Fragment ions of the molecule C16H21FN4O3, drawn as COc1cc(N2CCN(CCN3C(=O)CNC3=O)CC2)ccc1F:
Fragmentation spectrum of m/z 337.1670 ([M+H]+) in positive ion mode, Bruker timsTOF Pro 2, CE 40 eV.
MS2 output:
> 30 %: 127.051 / 99.056 [C4H7N2O+] / 168.083 [C9H11FNO+] | 5–30 %: 208.101 [C11H13FN2O+] / 137.065 / 170.093 / 337.168 [C16H22FN4O3+] / 211.124 [C11H16FN2O+] / 153.059 | ≤ 5 %: 194.099 [C11H13FNO+] / 136.057 [C8H7FN+] / 180.083 [C10H11FNO+]
Ion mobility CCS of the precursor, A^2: 183.4
